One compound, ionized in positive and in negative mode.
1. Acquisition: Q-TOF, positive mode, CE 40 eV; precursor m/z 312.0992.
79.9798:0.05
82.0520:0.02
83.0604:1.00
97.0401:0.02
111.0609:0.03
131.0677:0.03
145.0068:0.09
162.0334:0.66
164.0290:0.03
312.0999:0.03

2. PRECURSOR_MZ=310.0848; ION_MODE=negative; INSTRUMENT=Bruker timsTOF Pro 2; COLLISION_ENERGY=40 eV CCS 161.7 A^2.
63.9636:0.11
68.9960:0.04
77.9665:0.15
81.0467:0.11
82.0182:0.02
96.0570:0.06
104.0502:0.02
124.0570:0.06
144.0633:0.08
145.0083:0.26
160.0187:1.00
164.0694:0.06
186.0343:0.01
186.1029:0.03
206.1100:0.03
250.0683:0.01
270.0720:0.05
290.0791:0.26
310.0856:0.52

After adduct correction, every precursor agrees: 311.0919 from 312.0992 as [M+H]+, 311.0921 from 310.0848 as [M-H]-.
- What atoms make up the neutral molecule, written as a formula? C11H16F3N3O2S
- Top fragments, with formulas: from the [M+H]+ precursor, 162.0334 C4H8N3O2S+, 145.0068 C4H5N2O2S+, 111.0609 C7H8F+, 83.0604 C4H7N2+, 79.9798 H2NO2S+
- Annotation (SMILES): Cn1nccc1S(=O)(=O)NC1CCCC(C(F)(F)F)C1
- What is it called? 1-methyl-N-[3-(trifluoromethyl)cyclohexyl]-1H-pyrazole-5-sulfonamide
